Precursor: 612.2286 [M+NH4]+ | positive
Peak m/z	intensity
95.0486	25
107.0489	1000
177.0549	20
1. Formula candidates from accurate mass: C28H34O14 (-0.1 ppm), C33H27F5N2O3 (+1.0 ppm), C38H27FN2O4 (-1.2 ppm), C35H28F2N2O5 (-3.1 ppm); 390 CHNOPSFCl formulas within 5 ppm
2. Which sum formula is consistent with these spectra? C28H34O14
3. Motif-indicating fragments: 107.0489 = hydroxybenzyl
4. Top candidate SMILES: O=C(C=Cc1ccc(OC2OC(CO)C(O)C(O)C2O)cc1)OCc1ccc(OC2OC(CO)C(O)C(O)C2O)cc1
5. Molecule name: Shancigusin I
6. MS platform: Orbitrap ID-X
7. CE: stepped or merged NCE 15/20/60
